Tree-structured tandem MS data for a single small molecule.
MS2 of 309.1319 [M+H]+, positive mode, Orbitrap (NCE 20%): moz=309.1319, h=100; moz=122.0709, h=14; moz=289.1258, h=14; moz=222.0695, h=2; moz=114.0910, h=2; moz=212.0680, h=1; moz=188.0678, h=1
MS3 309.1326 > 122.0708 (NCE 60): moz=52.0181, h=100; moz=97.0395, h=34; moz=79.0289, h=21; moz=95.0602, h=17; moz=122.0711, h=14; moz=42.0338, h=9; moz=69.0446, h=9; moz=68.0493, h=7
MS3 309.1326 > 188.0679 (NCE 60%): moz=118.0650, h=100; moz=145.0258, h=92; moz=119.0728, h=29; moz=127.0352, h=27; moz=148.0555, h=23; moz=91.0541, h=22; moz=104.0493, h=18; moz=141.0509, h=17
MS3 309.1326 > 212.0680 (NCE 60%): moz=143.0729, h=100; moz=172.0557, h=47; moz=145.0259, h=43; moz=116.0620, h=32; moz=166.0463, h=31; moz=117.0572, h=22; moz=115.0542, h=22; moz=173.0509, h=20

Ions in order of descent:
C15H16F3N4+ -(C9H8F3N)-> C6H8N3+
C15H16F3N4+ -(C6H7N3)-> C9H9F3N+
C15H16F3N4+ -(C4H7N3)-> C11H9F3N+
1. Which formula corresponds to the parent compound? C15H15F3N4
2. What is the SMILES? c1(C(F)(F)F)cccc(N2CCN(c3cnccn3)CC2)c1
3. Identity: 2-{4-[3-(trifluoromethyl)phenyl]piperazin-1-yl}pyrazine
